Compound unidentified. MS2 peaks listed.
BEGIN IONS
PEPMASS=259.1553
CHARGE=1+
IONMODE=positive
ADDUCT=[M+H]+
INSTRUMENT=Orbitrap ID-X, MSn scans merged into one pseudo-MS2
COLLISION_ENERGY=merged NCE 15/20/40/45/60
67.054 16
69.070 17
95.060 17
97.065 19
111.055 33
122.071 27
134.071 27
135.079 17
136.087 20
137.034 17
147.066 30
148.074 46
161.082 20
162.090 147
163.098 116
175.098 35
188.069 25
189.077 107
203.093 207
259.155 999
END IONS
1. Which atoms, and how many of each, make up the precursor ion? C14H19N4O+
2. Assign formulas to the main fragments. 203.093 C10H11N4O+; 189.077 C9H9N4O+; 163.098 C8H11N4+; 162.090 C8H10N4+; 148.074 C7H8N4+
3. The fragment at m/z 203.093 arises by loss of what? C4H8
4. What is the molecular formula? C14H18N4O
5. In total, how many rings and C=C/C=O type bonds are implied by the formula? 8
6. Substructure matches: amide, pyridine, pyrazole
7. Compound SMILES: Cc1nn(C)c2ncc(NC(=O)C3CC3(C)C)cc12
